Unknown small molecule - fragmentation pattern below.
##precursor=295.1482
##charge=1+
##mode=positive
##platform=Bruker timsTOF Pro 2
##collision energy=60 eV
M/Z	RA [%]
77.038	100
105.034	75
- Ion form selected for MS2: [M+H]+
- Write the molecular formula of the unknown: C15H22N2O2S
- Structure, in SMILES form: CC(C)(CNC(=O)c1ccccc1)N1CCS(=O)CC1
